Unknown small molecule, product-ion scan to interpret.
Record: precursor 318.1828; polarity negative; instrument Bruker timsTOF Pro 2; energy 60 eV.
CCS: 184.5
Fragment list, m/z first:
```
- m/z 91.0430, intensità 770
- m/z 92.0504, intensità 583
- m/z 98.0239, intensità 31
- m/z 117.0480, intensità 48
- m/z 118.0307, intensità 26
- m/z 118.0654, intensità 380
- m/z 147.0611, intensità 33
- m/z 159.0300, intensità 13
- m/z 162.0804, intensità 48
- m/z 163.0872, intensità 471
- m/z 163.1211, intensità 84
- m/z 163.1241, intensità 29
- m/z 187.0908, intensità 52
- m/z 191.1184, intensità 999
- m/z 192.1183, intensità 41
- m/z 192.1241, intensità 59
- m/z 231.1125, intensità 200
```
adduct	[M-H]-
precursor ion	C17H24N3O3-
formula	C17H25N3O3
groups	amide; tertiary amine; benzene ring; morpholine
smiles	C1CN(CC(=O)Nc2cccc(C(=O)N(CC)CC)c2)CCO1
